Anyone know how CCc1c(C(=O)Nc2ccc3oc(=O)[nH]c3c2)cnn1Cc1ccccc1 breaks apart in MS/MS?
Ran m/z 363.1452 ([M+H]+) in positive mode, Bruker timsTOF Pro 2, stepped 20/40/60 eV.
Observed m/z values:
Intense [over 30%]:
91.0548 [C7H7+], 363.1454 [C20H19N4O3+]
Moderate [5 to 30%]:
123.0557 [C6H7N2O+], 213.1030 [C13H13N2O+]
Faint [up to 5%]:
187.1236 [C12H15N2+]
